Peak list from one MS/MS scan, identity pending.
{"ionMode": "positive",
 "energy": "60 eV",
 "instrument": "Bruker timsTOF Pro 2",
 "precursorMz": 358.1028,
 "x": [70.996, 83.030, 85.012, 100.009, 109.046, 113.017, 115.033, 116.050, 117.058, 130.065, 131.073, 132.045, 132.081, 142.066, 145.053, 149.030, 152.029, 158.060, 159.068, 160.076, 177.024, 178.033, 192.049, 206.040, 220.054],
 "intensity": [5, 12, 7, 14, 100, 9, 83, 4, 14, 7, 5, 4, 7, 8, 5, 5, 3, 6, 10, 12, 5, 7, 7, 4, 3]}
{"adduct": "[M+H]+", "neutral_mass": "357.0947", "precursor_ion": "C18H17FN3O2S+", "fragments": "113.017 C4H5N2S+, 109.046 C7H6F+, 100.009 C3H4N2S+", "formula": "C18H16FN3O2S", "name": "4-ethyl-N-{3-[(4-fluorophenyl)methoxy]phenyl}-1,2,3-thiadiazole-5-carboxamide", "smiles": "CCc1nnsc1C(=O)Nc1cccc(OCc2ccc(F)cc2)c1"}
